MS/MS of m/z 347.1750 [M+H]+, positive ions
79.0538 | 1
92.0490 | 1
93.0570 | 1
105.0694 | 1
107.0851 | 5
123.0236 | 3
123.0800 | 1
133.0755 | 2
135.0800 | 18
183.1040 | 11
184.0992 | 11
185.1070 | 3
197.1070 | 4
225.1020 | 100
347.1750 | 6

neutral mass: 346.1681
candidate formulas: C22H22N2O2 (-1.2 ppm), C17H23ClN6 (+1.3 ppm), C10H25F2N6O3P (-4.8 ppm); 25 CHNOPSFCl formulas within 5 ppm
formula: C22H22N2O2
smiles: Cc1ccc(OCC(=O)Nc2ccc(Cc3ccncc3)cc2)cc1C
instrument: Orbitrap ID-X
collision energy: NCE 45%
